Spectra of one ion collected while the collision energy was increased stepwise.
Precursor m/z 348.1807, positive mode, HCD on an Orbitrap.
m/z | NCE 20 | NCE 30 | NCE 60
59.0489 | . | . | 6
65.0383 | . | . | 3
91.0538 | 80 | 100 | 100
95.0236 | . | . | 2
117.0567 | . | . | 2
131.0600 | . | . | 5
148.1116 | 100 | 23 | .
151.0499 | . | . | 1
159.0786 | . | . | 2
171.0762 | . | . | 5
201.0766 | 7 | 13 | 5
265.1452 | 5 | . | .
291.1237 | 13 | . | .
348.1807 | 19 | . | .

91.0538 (C7H7+) becomes the base peak at high energy, while 148.1116 (C10H14N+) holds that role at low energy.
Selected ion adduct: [M+H]+
Empirical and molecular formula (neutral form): C20H21N5O
Annotated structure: O=C(NCc1ccnc(-n2cccn2)c1)N(Cc1ccccc1)C1CC1
